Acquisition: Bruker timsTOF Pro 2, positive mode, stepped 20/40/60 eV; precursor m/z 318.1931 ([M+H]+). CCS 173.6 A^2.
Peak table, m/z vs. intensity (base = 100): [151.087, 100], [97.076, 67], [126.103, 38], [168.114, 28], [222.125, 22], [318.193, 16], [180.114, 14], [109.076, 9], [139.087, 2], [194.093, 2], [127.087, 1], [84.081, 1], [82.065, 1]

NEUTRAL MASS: 317.1852
FRAGMENTS: 151.087 C8H11N2O+, 126.103 C6H12N3+, 97.076 C5H9N2+
FORMULA: C16H23N5O2
SMILES: c1(C)cc(C)nn1CCC(=O)N1CCCC(c2noc(C)n2)C1
NAME: 3-(3,5-dimethyl-1H-pyrazol-1-yl)-1-[3-(5-methyl-1,2,4-oxadiazol-3-yl)piperidin-1-yl]propan-1-one
